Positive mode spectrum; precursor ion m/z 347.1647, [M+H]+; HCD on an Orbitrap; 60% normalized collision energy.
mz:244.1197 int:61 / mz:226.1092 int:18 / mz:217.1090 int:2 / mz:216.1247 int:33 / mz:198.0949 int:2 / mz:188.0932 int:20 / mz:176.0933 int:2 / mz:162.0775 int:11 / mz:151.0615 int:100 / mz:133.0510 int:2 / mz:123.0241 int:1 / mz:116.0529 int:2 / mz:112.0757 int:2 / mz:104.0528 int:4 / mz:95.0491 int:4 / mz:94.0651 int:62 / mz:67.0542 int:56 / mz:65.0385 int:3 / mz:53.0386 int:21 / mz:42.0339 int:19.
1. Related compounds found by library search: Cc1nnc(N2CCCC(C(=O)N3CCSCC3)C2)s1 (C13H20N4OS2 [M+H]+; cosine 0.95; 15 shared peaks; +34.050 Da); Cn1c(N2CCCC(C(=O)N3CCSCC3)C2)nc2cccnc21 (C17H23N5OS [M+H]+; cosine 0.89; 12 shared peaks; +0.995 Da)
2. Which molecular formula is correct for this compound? C16H22N6OS
3. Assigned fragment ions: 244.1197 C12H14N5O+, 216.1247 C11H14N5+, 94.0651 C6H8N+, 67.0542 C5H7+, 53.0386 C4H5+
4. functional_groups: amide; thioether; piperidine; pyrazole; pyrimidine
5. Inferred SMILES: Cn1ncc2c(N3CCCC(C(=O)N4CCSCC4)C3)ncnc21
